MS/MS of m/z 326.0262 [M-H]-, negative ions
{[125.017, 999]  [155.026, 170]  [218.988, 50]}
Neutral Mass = 327.0332
Candidate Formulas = C14H14ClNO4S (+0.8 ppm), C7H17Cl2FN3O4P (+5.2 ppm), C7H10F5N3O4S (+6.9 ppm), C8H12F2N5O3PS (-9.7 ppm); 89 CHNOPSFCl formulas within 10 ppm
Formula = C14H14ClNO4S
Smiles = COc1cc(C)c(Cl)cc1S(=O)(=O)Nc1ccccc1O
Name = 5-chloro-N-(2-hydroxyphenyl)-2-methoxy-4-methylbenzene-1-sulfonamide
Instrument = Bruker timsTOF Pro 2
Collision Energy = 40 eV
Ccs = 168.2
